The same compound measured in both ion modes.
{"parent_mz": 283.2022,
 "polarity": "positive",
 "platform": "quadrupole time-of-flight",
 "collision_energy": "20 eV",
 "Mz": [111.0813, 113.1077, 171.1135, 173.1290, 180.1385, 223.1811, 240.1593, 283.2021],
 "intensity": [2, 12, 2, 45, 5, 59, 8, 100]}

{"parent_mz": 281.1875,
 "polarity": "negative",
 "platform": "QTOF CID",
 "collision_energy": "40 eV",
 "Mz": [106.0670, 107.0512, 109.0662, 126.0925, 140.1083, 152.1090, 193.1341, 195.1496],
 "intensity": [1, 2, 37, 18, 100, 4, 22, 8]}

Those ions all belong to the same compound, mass 282.1949 from 283.2022 as [M+H]+, 282.1948 from 281.1875 as [M-H]-.
FORMULA: C15H26N2O3
FRAGMENTS: from the [M-H]- precursor, 195.1496 C11H19N2O-, 193.1341 C11H17N2O-, 140.1083 C8H14NO-, 126.0925 C7H12NO-, 109.0662 C7H9O-
SMILES: CC(CC(=O)O)N1CCN(C(=O)CCC2CCC2)CC1
